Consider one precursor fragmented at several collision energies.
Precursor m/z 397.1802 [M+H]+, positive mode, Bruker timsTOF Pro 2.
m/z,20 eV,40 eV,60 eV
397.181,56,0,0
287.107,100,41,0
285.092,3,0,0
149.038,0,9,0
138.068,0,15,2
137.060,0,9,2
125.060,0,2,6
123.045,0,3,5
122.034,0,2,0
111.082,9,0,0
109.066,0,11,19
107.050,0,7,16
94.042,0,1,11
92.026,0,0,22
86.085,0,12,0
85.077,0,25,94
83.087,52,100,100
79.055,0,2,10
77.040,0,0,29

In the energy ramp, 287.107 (C12H19N2O4S+) starts as the base peak and 83.087 (C6H11+) ends as it.
1. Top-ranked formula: C19H28N2O5S
2. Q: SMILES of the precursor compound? CCC1(C(=O)N2CCN(S(=O)(=O)c3cc(OC)ccc3OC)CC2)CCC1
3. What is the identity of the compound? 1-(2,5-dimethoxybenzenesulfonyl)-4-(1-ethylcyclobutanecarbonyl)piperazine
